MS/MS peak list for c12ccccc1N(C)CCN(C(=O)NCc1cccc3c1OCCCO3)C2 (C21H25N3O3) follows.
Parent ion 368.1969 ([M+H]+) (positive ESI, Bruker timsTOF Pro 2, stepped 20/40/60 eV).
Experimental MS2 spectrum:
30-100%: 163.124 [C10H15N2+],146.097 [C10H12N+]
5-30%: 163.076 [C10H11O2+],134.097 [C9H12N+],120.081 [C8H10N+],135.044 [C8H7O2+],131.074 [C9H9N+],189.103 [C11H13N2O+]
CCS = 181.5
